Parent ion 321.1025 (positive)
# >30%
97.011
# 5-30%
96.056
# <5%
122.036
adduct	[M+H]+
neutral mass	320.0943
candidate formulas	C14H16N4O3S (+2.8 ppm), C10H21FO8S (+3.5 ppm), C11H17F5N2OS (-9.2 ppm), C14H13FN4O4 (+9.8 ppm); 73 CHNOPSFCl formulas within 10 ppm
formula	C14H16N4O3S
fragments	97.011 C5H5S+, 96.056 C4H6N3+
name	(1r,3r)-3-[({1-[(thiophen-2-yl)methyl]-1H-pyrazol-5-yl}carbamoyl)amino]cyclobutane-1-carboxylic acid
smiles	O=C(Nc1ccnn1Cc1cccs1)NC1CC(C(=O)O)C1
instrument	Bruker timsTOF Pro 2
collision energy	40 eV
